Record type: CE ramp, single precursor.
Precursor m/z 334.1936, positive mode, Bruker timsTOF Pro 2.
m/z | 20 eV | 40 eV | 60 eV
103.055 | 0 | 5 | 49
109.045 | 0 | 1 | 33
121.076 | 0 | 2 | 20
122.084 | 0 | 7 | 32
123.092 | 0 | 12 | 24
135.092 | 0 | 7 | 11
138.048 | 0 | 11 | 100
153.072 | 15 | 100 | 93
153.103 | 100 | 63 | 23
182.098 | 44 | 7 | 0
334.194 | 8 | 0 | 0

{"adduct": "[M+H]+", "formula": "C18H24FN3O2", "smiles": "COc1ccc(CCNCC2CCOC2c2ccnn2C)cc1F"}
